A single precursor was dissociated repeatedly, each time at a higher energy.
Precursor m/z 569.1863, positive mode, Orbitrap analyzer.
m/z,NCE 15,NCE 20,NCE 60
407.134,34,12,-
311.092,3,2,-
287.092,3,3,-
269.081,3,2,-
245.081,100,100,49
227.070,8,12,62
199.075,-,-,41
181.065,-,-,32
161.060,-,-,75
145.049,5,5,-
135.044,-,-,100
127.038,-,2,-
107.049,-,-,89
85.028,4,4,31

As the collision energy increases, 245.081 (C14H13O4+) gives way to 135.044 (C8H7O2+) as the dominant ion.
ADDUCT	[M+H]+
FRAGMENTS	407.134 C20H23O9+, 245.081 C14H13O4+, 227.070 C14H11O3+, 199.075 C13H11O2+, 181.065 C13H9O+, 161.060 C10H9O2+, 135.044 C8H7O2+, 107.049 C7H7O+
FORMULA	C26H32O14
NP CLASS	Shikimates and Phenylpropanoids > Stilbenoids > Monomeric stilbenes
SMILES	C(O)C1OC(Oc2cc(O)cc(C=Cc3ccc(OC4OC(CO)C(O)C(O)C4O)cc3O)c2)C(O)C(O)C1O
NAME	Mulberroside A
MAIN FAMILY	Moraceae
